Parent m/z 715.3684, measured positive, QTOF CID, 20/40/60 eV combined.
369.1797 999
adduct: [2M+Na]+
formula: C19H26N2O4
